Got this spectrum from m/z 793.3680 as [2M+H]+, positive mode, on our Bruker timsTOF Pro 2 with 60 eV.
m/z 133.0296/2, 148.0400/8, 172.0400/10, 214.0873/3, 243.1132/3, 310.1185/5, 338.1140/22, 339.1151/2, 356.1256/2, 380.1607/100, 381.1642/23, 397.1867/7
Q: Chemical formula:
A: C21H24N4O4
Q: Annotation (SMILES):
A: CC(C)c1cc(C(=O)N2CC3CN(C(=O)c4cccc(C(N)=O)c4)CC3C2)on1
